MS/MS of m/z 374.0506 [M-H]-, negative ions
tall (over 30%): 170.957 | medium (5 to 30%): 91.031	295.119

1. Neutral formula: C17H18BrN3O2
2. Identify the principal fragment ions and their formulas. 170.957 C5H4BrN2-, 91.031 C5H3N2-
3. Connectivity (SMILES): COc1cccc(C2(NC(=O)Nc3ccncc3Br)CCC2)c1
4. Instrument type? Bruker timsTOF Pro 2
5. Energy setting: 40 eV
6. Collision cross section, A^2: 202.1
